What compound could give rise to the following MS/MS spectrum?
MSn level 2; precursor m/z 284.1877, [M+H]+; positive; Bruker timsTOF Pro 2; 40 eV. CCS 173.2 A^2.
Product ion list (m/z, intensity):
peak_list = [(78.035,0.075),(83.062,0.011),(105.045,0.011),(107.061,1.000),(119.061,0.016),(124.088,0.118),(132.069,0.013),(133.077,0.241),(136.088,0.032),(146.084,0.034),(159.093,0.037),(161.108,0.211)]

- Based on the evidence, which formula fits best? C16H21N5
- Can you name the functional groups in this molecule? aniline nitrogen, pyridine, piperidine, pyrimidine
- Name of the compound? 2,6-dimethyl-N-[1-(pyridin-2-yl)piperidin-4-yl]pyrimidin-4-amine
- Predicted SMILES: Cc1nc(C)cc(NC2CCN(c3ccccn3)CC2)n1
